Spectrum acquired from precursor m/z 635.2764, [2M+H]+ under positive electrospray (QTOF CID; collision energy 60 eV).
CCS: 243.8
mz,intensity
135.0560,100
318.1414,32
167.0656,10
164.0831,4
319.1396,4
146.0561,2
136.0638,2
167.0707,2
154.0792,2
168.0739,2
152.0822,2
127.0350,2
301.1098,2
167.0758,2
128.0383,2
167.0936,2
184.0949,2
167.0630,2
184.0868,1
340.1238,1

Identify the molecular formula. C17H17F2N3O. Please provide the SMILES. O=C(c1n[nH]c2c1CCC2)N1CCCC1c1ccc(F)c(F)c1.
